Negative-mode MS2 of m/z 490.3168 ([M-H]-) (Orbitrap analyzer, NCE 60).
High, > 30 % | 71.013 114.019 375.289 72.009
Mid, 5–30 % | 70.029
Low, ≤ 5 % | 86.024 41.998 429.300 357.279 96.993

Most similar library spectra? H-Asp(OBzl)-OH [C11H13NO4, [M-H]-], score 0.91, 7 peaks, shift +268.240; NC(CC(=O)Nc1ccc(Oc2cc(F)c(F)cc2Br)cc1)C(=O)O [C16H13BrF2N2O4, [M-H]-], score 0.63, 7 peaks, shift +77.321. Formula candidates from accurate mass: C22H46N5O5P (+0.9 ppm), C28H45NO6 (-1.2 ppm), C25H46FNO7 (-3.6 ppm), C24H41N7O4 (+4.2 ppm); 28 CHNOPSFCl formulas within 5 ppm. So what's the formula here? C28H45NO6. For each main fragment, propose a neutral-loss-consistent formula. 375.289 C24H39O3-; 114.019 C4H4NO3-; 72.009 C2H2NO2-; 71.013 C3H3O2-; 70.029 C3H4NO-. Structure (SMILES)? CC(CCC(=O)O)C1CCC2C3CCC4CC(OC(=O)C(N)CC(=O)O)CCC4(C)C3CCC12C. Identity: alpha-2,3-sialyltransferase-IN-1.
